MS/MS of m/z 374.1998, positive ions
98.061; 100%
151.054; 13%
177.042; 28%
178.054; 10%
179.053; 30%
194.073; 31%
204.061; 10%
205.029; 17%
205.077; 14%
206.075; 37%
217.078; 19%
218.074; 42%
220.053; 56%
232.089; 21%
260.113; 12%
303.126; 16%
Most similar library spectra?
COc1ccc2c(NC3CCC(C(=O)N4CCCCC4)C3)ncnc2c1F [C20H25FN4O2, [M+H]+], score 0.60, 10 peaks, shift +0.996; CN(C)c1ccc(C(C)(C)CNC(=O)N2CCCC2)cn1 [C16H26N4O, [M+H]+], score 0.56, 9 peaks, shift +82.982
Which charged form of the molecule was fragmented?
[M+H]+
Calculate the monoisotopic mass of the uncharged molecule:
373.1914
Determine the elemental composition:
C19H24FN5O2
Main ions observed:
232.089 C12H11FN3O+, 218.074 C11H9FN3O+, 217.078 C12H10FN2O+, 194.073 C9H9FN3O+, 98.061 C5H8NO+
How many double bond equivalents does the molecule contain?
10
Which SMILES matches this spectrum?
COc1ccc2c(NC3CCCN(C(=O)N4CCCC4)C3)ncnc2c1F
Which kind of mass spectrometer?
Bruker timsTOF Pro 2
Energy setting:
60 eV
CCS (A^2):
188.6
